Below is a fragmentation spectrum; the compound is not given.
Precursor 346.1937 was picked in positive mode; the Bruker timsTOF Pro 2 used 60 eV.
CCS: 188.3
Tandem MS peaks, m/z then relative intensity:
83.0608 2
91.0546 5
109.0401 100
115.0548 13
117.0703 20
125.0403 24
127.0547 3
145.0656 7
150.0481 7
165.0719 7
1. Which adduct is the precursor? [M+H]+
2. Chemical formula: C19H24FN3O2
3. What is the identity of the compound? 1-tert-butyl-N-(9-fluoro-2,3,4,5-tetrahydro-1-benzoxepin-5-yl)-5-methyl-1H-pyrazole-3-carboxamide
4. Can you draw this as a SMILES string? Cc1cc(C(=O)NC2CCCOc3c(F)cccc32)nn1C(C)(C)C
